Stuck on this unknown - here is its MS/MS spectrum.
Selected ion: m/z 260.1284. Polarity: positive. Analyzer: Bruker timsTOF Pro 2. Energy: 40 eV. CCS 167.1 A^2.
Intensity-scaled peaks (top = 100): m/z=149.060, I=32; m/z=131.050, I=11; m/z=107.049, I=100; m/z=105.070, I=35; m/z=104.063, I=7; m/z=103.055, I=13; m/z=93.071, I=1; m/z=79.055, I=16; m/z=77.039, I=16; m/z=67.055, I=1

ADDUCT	[M+H]+
FORMULA	C15H17NO3
SMILES	O=C(O)Cc1ccc(CNC(=O)C2CC=CC2)cc1
